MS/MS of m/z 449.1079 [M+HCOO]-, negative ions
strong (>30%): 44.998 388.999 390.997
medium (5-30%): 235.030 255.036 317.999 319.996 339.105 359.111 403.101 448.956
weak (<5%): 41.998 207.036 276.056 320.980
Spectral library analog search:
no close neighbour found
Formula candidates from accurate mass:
C19H15F3N4O3 (+0.2 ppm), C26H22Cl2 (-0.4 ppm), C11H22FN4O9P (-2.8 ppm); 99 CHNOPSFCl formulas within 5 ppm
Top-ranked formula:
C19H15F3N4O3
Major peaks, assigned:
403.101 C19H14F3N4O3-; 44.998 CHO2-
Give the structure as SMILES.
NC1CCN(c2nc3c(cc2F)c(=O)c(C(=O)O)cn3-c2ccc(F)cc2F)C1
Compound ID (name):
Tosufloxacin
Instrument:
Orbitrap ID-X, MSn scans merged into one pseudo-MS2
Energy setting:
merged NCE 15/20/40/60
